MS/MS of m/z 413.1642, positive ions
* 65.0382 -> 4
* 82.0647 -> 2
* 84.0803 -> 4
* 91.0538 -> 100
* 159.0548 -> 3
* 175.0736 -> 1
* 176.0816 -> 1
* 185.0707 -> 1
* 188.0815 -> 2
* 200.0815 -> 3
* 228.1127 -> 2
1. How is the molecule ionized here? [M+H]+
2. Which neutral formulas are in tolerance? C21H24N4O3S (0.0 ppm), C14H29F4N2O3PS (-0.8 ppm), C12H25ClN8O6 (-4.0 ppm), C21H27ClF2N2S (+4.3 ppm), C20H29ClN2O3S (-4.4 ppm); 78 CHNOPSFCl formulas within 5 ppm
3. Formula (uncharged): C21H24N4O3S
4. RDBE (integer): 12
5. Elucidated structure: CN(C1CCN(c2nc3ccccc3c(=O)n2C)C1)S(=O)(=O)Cc1ccccc1
6. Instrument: Orbitrap ID-X
7. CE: NCE 60
